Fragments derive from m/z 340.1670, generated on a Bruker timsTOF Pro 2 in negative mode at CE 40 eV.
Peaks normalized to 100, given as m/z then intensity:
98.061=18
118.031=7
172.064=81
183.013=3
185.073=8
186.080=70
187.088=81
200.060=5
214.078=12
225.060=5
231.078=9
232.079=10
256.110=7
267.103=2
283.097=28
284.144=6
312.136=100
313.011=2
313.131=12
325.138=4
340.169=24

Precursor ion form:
[M-H]-
What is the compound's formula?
C19H23N3O3
SMILES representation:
COc1cccc(-c2nc(C(=O)N3CCOCC34CCC4)c(C)[nH]2)c1
Q: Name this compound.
5-[2-(3-methoxyphenyl)-5-methyl-1H-imidazole-4-carbonyl]-8-oxa-5-azaspiro[3.5]nonane
